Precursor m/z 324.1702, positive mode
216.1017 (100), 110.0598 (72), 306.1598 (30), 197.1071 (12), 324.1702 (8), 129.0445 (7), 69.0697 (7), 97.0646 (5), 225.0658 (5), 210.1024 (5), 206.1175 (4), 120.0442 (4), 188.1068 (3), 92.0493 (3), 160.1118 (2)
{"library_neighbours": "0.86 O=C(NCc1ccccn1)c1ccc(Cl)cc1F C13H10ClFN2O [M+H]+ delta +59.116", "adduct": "[M+H]+", "neutral_mass": "323.1634", "formula": "C19H21N3O2", "rdbe": "11", "groups": "amide, benzene ring, pyridine", "smiles": "Cc1ccnc(NC(=O)c2cccc(NC(=O)C3CCCC3)c2)c1", "instrument": "Orbitrap ID-X", "collision_energy": "NCE 45"}
